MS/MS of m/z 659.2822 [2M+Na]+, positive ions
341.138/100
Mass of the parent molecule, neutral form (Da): 318.1481. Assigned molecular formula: C19H18N4O. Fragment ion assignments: 341.138 C19H18N4NaO+. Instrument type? Bruker timsTOF Pro 2. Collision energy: 40 eV. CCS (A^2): 272.1.
